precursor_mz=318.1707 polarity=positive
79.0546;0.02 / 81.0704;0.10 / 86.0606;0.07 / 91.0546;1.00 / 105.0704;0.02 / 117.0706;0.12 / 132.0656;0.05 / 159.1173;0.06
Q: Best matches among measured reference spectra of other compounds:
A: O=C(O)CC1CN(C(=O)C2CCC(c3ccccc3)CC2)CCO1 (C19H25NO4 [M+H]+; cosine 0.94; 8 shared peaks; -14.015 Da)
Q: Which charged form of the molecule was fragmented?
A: [M+H]+
Q: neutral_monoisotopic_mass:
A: 317.1627
Q: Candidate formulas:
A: C19H19N5 (-2.0 ppm), C18H23NO4 (+2.3 ppm), C16H28FNS2 (-4.1 ppm), C12H24N5O3P (+5.5 ppm), C16H22F3NO2 (+10.0 ppm); 26 CHNOPSFCl formulas within 10 ppm
Q: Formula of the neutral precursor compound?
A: C18H23NO4
Q: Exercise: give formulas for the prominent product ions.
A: 159.1173 C12H15+, 132.0656 C5H10NO3+, 117.0706 C9H9+, 91.0546 C7H7+, 86.0606 C4H8NO+, 81.0704 C6H9+
Q: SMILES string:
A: c1ccc(C2CCC(C(=O)N3CCOC(C(=O)O)C3)CC2)cc1
Q: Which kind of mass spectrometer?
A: Bruker timsTOF Pro 2
Q: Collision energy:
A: 40 eV
Q: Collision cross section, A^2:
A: 178.7
